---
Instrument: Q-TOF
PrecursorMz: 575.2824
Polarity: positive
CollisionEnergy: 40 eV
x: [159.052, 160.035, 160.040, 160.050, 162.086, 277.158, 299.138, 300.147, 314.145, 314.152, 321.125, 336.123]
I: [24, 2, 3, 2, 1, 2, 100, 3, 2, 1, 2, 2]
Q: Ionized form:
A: [2M+Na]+
Q: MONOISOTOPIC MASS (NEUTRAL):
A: 276.1474
Q: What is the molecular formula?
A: C15H20N2O3
Q: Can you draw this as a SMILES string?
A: Cc1cccc(C(=O)NC2(C)CCCCC2C(=O)O)n1
